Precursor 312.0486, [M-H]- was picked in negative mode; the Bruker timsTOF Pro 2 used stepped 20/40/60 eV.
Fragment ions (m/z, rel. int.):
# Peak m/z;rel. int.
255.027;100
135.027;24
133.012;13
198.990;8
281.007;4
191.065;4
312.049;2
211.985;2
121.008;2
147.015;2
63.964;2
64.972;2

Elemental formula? C12H15N3O3S2. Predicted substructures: sulfonamide, urea, benzene ring, thiophene. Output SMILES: CNC(=O)NCCNS(=O)(=O)c1csc2ccccc12.
